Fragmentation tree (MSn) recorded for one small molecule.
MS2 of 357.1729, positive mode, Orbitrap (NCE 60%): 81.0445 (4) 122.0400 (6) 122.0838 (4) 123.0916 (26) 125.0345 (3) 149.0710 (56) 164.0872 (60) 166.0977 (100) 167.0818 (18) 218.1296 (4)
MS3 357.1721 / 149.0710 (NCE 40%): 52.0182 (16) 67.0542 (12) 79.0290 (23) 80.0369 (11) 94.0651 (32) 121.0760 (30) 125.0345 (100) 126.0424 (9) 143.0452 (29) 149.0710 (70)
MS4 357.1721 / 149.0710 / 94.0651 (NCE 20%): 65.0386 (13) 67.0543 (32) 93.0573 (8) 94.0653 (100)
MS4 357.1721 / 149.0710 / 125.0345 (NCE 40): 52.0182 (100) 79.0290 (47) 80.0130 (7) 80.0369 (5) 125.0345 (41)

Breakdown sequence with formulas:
C19H22FN4O2+, minus C11H13FN2O gives C8H9N2O+, minus C2HNO gives C6H8N+
Adduct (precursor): [M+H]+
Best-fit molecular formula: C19H21FN4O2
Proposed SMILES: O=C(NC1CCCN(c2ccccc2F)C1=O)c1cnc2n1CCCC2
